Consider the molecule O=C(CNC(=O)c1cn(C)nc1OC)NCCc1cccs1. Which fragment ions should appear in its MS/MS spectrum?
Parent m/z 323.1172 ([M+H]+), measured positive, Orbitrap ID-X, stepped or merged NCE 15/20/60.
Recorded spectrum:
S (>30%): m/z 139.0499 196.0717
M (5-30%): m/z 71.0600 168.0767
